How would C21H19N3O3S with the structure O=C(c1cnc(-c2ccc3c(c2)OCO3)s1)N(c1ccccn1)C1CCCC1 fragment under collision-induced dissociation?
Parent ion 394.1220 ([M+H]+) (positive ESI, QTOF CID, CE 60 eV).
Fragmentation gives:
dominant, >30% | 78.0343, 135.0557, 148.0219, 176.0169, 179.0278, 206.0274
intermediate, 5-30% | 121.0394, 165.0009
